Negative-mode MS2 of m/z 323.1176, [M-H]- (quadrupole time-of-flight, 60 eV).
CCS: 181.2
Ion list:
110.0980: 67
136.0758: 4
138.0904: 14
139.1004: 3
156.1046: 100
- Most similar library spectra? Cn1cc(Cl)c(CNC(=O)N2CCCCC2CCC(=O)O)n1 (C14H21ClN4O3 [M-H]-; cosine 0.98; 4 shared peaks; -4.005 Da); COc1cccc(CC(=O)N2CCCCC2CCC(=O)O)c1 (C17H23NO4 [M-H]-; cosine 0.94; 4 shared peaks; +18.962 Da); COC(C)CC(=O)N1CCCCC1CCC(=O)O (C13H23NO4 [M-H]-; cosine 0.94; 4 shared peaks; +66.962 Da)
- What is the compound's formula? C16H21ClN2O3
- DBE: 7
- Molecular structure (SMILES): O=C(O)CCC1CCCCN1C(=O)NCc1cccc(Cl)c1
